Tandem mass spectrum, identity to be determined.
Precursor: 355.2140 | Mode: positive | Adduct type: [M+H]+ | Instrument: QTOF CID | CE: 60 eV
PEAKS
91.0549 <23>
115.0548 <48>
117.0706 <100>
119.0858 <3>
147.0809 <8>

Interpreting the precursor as [M+H]+ gives M = 355.2140 - 1.0073, i.e. 354.2067 Da.
10 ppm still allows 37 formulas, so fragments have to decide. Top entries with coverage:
C13H26N10S +1.3 ppm, 100%
C20H26N4O2 +3.2 ppm, 100%
C15H27ClN8 +5.7 ppm, 100%
C15H24F2N8 -7.0 ppm, 100%
Peak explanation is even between C20H26N4O2 and C13H26N10S. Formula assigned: C20H26N4O2 (+3.2 ppm, RDBE 10).
Subformula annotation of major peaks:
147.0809 C10H11O+, loss of C10H16N4O
119.0858 C9H11+, loss of C11H16N4O2
117.0706 C9H9+, loss of C11H18N4O2
115.0548 C9H7+, loss of C11H20N4O2
91.0549 C7H7+, loss of C13H20N4O2; benzyl/tropylium
Fragmentation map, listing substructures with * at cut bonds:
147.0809 *Cc1cccc2c1CCOC2
In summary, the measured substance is c1cc2c(c(CN3CCC(C4CC4)C3c3n[nH]c(=O)n3C)c1)CCOC2, of composition C20H26N4O2.
